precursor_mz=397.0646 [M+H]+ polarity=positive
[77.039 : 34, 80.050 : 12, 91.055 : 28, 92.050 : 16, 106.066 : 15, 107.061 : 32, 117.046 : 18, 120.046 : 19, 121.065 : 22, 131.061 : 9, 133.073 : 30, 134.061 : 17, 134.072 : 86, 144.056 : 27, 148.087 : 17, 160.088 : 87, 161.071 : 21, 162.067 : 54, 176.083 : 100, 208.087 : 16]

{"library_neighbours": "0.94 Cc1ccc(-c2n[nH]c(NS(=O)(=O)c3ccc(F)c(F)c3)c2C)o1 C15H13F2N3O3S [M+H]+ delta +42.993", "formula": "C15H16N4O5S2", "fragments": "176.083 C9H10N3O+; 162.067 C8H8N3O+; 161.071 C9H9N2O+; 160.088 C9H10N3+; 144.056 C8H6N3+; 134.072 C7H8N3+; 117.046 C7H5N2+; 77.039 C6H5+", "smiles": "Cc1ccc(-c2n[nH]c(NS(=O)(=O)c3ccc(S(N)(=O)=O)cc3)c2C)o1", "instrument": "Bruker timsTOF Pro 2", "collision_energy": "60 eV", "ccs": "197.0"}
